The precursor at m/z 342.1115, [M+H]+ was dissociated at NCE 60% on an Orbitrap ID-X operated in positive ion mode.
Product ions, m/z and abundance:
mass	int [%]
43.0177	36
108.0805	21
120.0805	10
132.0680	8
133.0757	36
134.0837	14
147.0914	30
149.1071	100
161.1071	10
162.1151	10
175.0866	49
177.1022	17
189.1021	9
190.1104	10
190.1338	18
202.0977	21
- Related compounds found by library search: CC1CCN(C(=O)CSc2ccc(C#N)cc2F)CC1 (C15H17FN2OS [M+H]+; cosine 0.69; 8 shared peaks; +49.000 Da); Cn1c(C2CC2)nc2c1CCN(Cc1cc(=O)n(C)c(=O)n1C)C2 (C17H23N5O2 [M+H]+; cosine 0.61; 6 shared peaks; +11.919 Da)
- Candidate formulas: C14H19N3O5S (-0.9 ppm), C9H19F4N3O4S (+2.9 ppm), C14H22ClF2NO2S (+4.2 ppm); 36 CHNOPSFCl formulas within 5 ppm
- Elemental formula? C14H19N3O5S
- Formula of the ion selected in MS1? C14H20N3O5S+
- Can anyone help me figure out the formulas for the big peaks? 190.1338 C11H16N3+; 190.1104 C11H14N2O+; 177.1022 C10H13N2O+; 175.0866 C10H11N2O+; 162.1151 C10H14N2+; 134.0837 C8H10N2+; 133.0757 C8H9N2+; 43.0177 C2H3O+
- Propose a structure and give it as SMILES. O=S1(=O)N(C)c2ccc(NC(=O)C(C)(C)OC(C)=O)cc2N1C
